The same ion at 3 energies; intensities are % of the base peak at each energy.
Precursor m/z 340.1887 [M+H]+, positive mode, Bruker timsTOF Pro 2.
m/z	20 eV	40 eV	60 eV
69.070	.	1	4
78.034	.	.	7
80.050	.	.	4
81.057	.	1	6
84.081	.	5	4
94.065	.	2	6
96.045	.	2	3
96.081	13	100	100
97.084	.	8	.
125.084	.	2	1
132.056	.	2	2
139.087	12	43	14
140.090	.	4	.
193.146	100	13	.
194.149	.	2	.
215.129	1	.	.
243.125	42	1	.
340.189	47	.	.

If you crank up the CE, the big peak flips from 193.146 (C10H17N4+) to 96.081 (C6H10N+).
What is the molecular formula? C17H21N7O. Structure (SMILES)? Cc1nc(C)n(CC2CCCN2Cc2nc(-c3ccccn3)no2)n1.
